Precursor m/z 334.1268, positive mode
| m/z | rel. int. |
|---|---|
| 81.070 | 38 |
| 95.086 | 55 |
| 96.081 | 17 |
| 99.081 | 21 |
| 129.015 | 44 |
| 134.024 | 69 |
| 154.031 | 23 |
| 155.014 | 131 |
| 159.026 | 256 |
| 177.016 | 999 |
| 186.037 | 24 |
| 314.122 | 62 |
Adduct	[M+H]+
Formula	C15H18F3NO4
Precursor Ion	C15H19F3NO4+
Fragments	314.122 C15H18F2NO4+, 177.016 C7H4F3O2+, 134.024 C7H4NO2+, 95.086 C7H11+, 81.070 C6H9+
Smiles	Cc1occ(C(F)(F)F)c1C(=O)N1CCCC(CC(=O)O)CC1
Instrument	Bruker timsTOF Pro 2
Collision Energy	40 eV
Ccs	166.2
